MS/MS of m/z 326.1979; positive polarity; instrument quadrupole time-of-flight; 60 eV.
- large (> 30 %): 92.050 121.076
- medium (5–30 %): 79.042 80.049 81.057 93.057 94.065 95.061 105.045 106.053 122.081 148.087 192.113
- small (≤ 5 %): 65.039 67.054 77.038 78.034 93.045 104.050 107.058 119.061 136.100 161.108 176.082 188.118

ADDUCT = [M+H]+
FORMULA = C18H23N5O
NAME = N,N-dimethyl-2-{4-[(pyridin-3-yl)methyl]piperazine-1-carbonyl}pyridin-4-amine
SMILES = CN(C)c1ccnc(C(=O)N2CCN(Cc3cccnc3)CC2)c1
